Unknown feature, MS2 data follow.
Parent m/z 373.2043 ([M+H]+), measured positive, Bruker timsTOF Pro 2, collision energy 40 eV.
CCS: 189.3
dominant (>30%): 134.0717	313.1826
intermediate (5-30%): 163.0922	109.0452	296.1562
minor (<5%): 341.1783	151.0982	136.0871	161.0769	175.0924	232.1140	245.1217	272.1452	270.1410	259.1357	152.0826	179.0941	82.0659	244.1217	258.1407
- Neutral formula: C20H25FN4O2
- Structure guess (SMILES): COCc1nc2n(n1)CC(NC(=O)C1(c3ccccc3F)CCCC1)CC2
